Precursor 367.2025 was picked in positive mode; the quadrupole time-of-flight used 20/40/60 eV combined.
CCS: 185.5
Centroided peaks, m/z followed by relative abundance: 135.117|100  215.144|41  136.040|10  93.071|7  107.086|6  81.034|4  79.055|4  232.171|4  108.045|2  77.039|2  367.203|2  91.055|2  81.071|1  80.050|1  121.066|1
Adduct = [M+H]+
Precursor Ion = C22H27N2O3+
Formula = C22H26N2O3
Smiles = O=C(Cn1ccccc1=O)N(Cc1ccco1)C12CC3CC(CC(C3)C1)C2
Name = N-(adamantan-1-yl)-N-[(furan-2-yl)methyl]-2-(2-oxo-1,2-dihydropyridin-1-yl)acetamide
